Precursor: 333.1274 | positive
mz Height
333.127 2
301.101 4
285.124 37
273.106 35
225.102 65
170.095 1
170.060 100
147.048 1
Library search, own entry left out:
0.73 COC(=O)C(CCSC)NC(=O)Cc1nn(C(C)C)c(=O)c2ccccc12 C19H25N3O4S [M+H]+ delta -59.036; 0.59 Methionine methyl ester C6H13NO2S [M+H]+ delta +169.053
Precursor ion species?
[M+H]+
MolecularFormula:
C17H20N2O3S
Major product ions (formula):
285.124 C16H17N2O3+; 225.102 C14H13N2O+; 170.060 C11H8NO+
Sum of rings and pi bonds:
9
Class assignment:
Organic acids and derivatives > Carboxylic acids and derivatives > Amino acids, peptides, and analogues
Predicted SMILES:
COC(=O)C(CCSC)NC(=O)c1cccc(-n2cccc2)c1
Instrument:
Orbitrap ID-X
Collision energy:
NCE 20%
